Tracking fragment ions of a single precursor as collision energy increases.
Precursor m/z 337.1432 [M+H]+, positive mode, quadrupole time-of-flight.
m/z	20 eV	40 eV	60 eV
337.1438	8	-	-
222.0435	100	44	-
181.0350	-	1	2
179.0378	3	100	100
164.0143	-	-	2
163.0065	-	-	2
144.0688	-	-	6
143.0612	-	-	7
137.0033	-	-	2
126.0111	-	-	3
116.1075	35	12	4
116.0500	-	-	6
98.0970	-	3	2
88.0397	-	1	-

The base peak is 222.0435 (C10H9ClN3O+) when the collision energy is low and 179.0378 (C9H8ClN2+) when it is high.
1. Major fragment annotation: 222.0435 C10H9ClN3O+; 179.0378 C9H8ClN2+; 116.1075 C6H14NO+
2. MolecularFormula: C16H21ClN4O2
3. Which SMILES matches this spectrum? Cn1c(CNC(=O)N2CCCC(CO)C2)nc2cccc(Cl)c21
